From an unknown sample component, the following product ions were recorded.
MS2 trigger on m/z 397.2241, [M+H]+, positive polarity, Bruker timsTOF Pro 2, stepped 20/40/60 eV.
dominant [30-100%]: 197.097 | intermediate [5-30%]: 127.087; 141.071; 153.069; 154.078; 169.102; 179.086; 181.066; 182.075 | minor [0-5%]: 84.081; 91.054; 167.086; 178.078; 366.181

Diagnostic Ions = 91.054 = benzyl/tropylium, 84.081 = tetrahydropyridinium (piperidine type)
Formula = C22H28N4O3
Groups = urea, benzene ring, piperidine
Smiles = CNC(=O)NC1CCN(C(=O)NCc2ccc(C)cc2Oc2ccccc2)CC1
